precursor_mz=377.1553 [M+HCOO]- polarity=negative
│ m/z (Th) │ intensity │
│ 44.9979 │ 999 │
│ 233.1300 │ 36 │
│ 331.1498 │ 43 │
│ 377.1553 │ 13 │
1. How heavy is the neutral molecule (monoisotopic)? 332.1558
2. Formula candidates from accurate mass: C11H24N8S2 (+1.7 ppm), C26H20 (+1.8 ppm), C18H24N2O2S (+3.8 ppm); 26 CHNOPSFCl formulas within 5 ppm
3. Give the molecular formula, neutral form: C18H24N2O2S
4. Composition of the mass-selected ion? C19H25N2O4S-
5. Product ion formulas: 331.1498 C18H23N2O2S-; 233.1300 C13H17N2O2-
6. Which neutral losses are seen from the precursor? CH2O2 (formic acid from the adduct) to 331.1498
7. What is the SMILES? CC(O)(CNC(=O)NCCCc1ccccc1)Cc1ccsc1
8. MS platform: Orbitrap ID-X
9. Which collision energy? 20% (normalized)
